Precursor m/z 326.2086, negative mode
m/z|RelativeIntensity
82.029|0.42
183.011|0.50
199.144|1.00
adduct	[M-H]-
candidate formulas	C16H29N3O4 (+0.2 ppm), C14H31F2N3OS (+0.9 ppm), C10H30N7O3P (+3.4 ppm), C17H30FN3S (+4.4 ppm), C9H26FN9O3 (+4.9 ppm); 10 CHNOPSFCl formulas within 5 ppm
formula	C16H29N3O4
precursor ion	C16H28N3O4-
smiles	CC(C)CC(C(=O)O)N1CCN(C(=O)CN2CCOCC2)CC1
instrument	Orbitrap ID-X
collision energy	NCE 60%
